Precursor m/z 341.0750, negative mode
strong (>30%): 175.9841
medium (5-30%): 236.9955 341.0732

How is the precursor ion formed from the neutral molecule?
[M-H]-
Formula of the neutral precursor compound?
C13H18N4O3S2
What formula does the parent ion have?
C13H17N4O3S2-
Top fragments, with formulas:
175.9841 C5H6NO2S2-
Which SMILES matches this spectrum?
Cc1cc(S(N)(=O)=O)sc1C(=O)NCCCn1ccnc1C
Instrument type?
Orbitrap ID-X
Energy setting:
20% (normalized)
